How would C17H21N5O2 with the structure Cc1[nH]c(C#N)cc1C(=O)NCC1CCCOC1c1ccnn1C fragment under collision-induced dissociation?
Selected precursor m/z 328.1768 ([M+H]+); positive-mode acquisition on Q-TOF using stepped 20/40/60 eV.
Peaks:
large, >30%: [133.0404 / 167.1189 / 179.1184]
medium, 5-30%: [95.0613 / 121.0769 / 328.1779]
small, <5%: [94.0655 / 97.0663 / 105.0450 / 122.0839 / 135.0926 / 149.1080 / 196.1452]
CCS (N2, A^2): 184.3
